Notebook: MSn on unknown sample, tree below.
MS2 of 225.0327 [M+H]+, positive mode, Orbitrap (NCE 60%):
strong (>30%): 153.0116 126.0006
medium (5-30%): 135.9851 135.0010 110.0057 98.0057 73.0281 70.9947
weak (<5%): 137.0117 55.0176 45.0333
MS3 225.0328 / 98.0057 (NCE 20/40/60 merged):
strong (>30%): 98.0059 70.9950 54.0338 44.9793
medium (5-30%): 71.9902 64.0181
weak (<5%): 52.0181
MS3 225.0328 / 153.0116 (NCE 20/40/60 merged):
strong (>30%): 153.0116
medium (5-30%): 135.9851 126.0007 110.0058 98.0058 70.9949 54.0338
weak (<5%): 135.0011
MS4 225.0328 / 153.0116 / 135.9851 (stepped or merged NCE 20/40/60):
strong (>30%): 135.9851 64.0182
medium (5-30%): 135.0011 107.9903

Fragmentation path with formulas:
C9H9N2O3S+, minus C3H4O2 gives C6H5N2OS+, minus H3N gives C6H2NOS+
Q: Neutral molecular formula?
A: C9H8N2O3S
Q: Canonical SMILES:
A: O=C(O)CCn1cnc2ccsc2c1=O
